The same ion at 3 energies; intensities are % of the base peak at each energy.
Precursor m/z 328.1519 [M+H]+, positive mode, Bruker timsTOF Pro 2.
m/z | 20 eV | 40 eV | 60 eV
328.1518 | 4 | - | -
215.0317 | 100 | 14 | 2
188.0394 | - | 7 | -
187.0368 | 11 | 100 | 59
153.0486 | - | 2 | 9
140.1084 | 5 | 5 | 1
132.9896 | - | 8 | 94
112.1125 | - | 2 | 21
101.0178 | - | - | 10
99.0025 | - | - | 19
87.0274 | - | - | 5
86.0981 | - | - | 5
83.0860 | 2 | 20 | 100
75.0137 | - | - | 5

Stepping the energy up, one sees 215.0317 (C8H11N2OS2+) lose its lead to 83.0860 (C6H11+).
Q: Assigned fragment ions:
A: 215.0317 C8H11N2OS2+, 187.0368 C7H11N2S2+, 132.9896 C3H5N2S2+, 112.1125 C7H14N+, 101.0178 C3H5N2S+, 99.0025 C3H3N2S+, 83.0860 C6H11+
Q: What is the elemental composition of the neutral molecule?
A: C15H25N3OS2
Q: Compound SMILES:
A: Cc1nnc(SC(C(=O)N(C)C2CCCCC2)C(C)C)s1
